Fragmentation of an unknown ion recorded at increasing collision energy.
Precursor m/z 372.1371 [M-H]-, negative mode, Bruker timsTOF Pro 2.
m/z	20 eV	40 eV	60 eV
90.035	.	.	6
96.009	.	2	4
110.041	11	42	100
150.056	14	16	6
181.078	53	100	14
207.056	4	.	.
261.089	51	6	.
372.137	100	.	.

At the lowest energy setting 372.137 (C19H19FN3O4-) is the base peak; at the highest, 110.041 (C6H5FN-) is.
Formula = C19H20FN3O4
Smiles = CN(CC(=O)Nc1cccc(F)c1)C(=O)CN1C(=O)C2CC=CCC2C1=O
